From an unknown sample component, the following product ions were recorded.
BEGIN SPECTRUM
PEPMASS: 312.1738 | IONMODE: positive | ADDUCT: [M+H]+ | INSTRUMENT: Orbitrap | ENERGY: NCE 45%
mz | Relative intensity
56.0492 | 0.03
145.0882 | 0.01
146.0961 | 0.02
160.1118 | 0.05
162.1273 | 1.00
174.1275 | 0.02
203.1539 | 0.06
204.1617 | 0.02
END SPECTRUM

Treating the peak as [M+H]+ leaves a neutral of 312.1738 - 1.0073 = 311.1665 Da.
Mass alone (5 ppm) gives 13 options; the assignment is C15H25N3O2S, error -0.7 ppm, RDBE 5.
Breaking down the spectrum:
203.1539 C13H19N2+, loss of C2H7NO2S
162.1273 C11H16N+, loss of C4H10N2O2S
160.1118 C11H14N+, loss of C4H12N2O2S
Interpreted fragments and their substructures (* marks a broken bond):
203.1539 *N1CCN(c2c(C)cc(C)cc2C)CC1
Result: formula C15H25N3O2S, SMILES c1(C)cc(C)cc(C)c1N1CCN(S(=O)(=O)N(C)C)CC1
